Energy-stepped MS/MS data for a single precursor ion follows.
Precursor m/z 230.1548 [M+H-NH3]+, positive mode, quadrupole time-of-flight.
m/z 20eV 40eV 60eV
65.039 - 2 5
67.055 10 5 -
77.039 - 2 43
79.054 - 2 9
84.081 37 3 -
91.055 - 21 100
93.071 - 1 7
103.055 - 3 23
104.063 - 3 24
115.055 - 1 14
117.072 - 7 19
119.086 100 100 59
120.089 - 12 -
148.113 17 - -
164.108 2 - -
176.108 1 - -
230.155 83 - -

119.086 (C9H11+) is most intense at low collision energy but is overtaken by 91.055 (C7H7+) at high collision energy.
Formula	C15H22N2O
Name	N-(2-amino-2-cyclopropylethyl)-2-(2,5-dimethylphenyl)acetamide
Smiles	Cc1ccc(C)c(CC(=O)NCC(N)C2CC2)c1
